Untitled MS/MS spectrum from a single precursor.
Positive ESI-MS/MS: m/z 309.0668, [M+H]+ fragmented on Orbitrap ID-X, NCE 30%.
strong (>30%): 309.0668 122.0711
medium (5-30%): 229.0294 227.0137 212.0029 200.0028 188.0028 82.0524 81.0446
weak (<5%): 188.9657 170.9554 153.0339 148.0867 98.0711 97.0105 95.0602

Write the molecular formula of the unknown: C14H14Cl2N4. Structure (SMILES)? Clc1ccc(N2CCN(c3cnccn3)CC2)cc1Cl.
